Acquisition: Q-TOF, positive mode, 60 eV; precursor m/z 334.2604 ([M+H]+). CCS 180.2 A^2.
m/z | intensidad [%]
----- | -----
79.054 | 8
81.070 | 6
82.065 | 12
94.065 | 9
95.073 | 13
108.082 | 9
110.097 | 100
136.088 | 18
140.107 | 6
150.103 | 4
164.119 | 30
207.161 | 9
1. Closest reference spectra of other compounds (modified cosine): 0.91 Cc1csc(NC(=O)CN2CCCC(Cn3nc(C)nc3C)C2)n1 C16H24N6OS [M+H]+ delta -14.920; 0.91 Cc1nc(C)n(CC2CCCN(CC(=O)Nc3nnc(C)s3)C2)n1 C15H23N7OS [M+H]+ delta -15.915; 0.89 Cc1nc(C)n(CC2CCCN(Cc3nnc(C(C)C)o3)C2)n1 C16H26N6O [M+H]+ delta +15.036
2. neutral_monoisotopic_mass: 333.2529
3. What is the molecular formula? C18H31N5O
4. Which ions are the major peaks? 164.119 C9H14N3+, 136.088 C7H10N3+, 110.097 C7H12N+
5. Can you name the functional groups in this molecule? amide, tertiary amine, piperidine
6. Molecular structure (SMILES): Cc1nc(C)n(CC2CCCN(CCC(=O)N3CCCCC3)C2)n1
